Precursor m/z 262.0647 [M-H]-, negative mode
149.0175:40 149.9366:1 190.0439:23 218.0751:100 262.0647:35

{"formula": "C12H13N3O2S", "fragments": "218.0751 C11H12N3S-; 190.0439 C9H8N3S-; 149.0175 C7H5N2S-", "smiles": "Cc1cc2c(N3CCCC3C(=O)O)ncnc2s1", "instrument": "Orbitrap ID-X", "collision_energy": "20% (normalized)"}
